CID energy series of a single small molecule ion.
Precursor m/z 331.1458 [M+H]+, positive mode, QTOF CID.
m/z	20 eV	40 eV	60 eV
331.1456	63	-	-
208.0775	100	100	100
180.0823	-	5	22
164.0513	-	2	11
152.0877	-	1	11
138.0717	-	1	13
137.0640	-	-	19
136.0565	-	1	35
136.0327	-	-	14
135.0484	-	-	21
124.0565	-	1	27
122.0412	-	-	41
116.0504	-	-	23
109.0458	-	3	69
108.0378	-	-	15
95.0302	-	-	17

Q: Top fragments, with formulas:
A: 208.0775 C11H11FNO2+, 180.0823 C10H11FNO+, 164.0513 C9H7FNO+, 152.0877 C9H11FN+, 138.0717 C8H9FN+, 137.0640 C8H8FN+, 136.0565 C8H7FN+, 136.0327 C8H5FO+
Q: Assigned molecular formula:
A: C18H19FN2O3
Q: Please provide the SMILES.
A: c1(NC(=O)c2ccc(N3CCOCC3)c(F)c2)cc(C)ccc1O
